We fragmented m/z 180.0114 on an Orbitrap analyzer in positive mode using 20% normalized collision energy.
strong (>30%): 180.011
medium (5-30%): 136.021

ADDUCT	[M+H]+
FORMULA	C8H5NO2S
FRAGMENTS	136.021 C7H6NS+
NAME	thieno[2,3-b]pyridine-2-carboxylic acid
SMILES	O=C(O)c1cc2cccnc2s1
